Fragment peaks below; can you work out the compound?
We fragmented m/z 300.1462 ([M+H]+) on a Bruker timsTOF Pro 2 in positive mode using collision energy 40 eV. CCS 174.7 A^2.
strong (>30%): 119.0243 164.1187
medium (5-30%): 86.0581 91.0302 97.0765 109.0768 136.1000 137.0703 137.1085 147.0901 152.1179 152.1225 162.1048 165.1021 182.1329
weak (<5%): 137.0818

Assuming [M+H]+, subtracting the adduct gives 300.1462 - 1.0073 = 299.1389 Da for the neutral.
Considering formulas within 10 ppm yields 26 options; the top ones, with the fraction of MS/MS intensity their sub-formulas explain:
C12H18FN5O3 -1.5 ppm, 100%
C15H17N5O2 +2.3 ppm, 100%
C10H18ClN9 +5.2 ppm, 92%
C12H21N5O2S -8.9 ppm, 100%
Tied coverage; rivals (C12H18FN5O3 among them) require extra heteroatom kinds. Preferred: C15H17N5O2, +2.3 ppm, RDBE 10.
Explaining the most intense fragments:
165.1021 C9H13N2O+, loss of C6H5N3O
164.1187 C9H14N3+, loss of C6H4N2O2
152.1179 C8H14N3+, loss of C7H4N2O2
137.0703 C7H9N2O+, loss of C8H9N3O
119.0243 C6H3N2O+, loss of C9H15N3O
Substructure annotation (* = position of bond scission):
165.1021 *C1CCOC1c1nccn1CC
119.0243 *C(=O)c1c[nH]c(C#N)c1
Our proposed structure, CCn1ccnc1C1OCCC1NC(=O)c1c[nH]c(C#N)c1, matches the formula C15H17N5O2.
